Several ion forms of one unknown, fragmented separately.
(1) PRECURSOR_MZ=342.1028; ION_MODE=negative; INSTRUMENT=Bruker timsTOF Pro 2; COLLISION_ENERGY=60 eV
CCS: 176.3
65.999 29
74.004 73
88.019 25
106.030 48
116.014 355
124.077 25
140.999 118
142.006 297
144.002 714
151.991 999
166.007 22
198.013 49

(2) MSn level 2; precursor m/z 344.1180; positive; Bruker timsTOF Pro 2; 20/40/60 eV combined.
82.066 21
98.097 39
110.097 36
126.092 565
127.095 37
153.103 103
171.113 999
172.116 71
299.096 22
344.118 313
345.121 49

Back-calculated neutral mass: 343.1101 from 342.1028 as [M-H]-, 343.1107 from 344.1180 as [M+H]+.
Formula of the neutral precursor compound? C15H19ClFN3O3
Give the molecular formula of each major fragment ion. from the [M-H]- precursor, 198.013 C9H6ClFNO-, 151.991 C7H3ClNO-, 144.002 C6H4ClFN-, 116.014 C7H2NO-, 106.030 C6H4NO-
Q: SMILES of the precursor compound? CC(C(=O)Nc1cc(Cl)ccc1F)N1CCCC(O)(C(N)=O)C1
